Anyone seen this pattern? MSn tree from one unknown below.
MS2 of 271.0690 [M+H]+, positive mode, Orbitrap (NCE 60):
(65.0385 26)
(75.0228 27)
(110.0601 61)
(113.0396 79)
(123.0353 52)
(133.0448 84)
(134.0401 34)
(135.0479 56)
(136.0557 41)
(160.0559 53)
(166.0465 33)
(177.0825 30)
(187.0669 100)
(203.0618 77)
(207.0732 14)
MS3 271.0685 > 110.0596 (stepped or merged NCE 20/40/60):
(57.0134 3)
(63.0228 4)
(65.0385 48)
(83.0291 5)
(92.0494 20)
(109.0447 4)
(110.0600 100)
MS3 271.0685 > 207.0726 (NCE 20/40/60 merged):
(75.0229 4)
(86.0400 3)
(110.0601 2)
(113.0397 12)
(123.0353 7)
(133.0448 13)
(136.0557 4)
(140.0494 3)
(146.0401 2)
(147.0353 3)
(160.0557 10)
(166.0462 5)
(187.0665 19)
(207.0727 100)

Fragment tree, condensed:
C12H10F3N2O2+ -(CHFO2)-> C11H9F2N2+
FORMULA: C12H9F3N2O2
SMILES: c1ccc(F)cc1-n1nc(C)c(C(=O)O)c1C(F)F
